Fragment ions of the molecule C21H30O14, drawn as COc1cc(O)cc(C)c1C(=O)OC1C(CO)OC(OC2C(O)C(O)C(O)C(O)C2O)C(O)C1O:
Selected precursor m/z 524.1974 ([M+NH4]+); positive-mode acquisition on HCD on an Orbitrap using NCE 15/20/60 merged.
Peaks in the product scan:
**LARGE** 165.055
**MEDIUM** 327.108
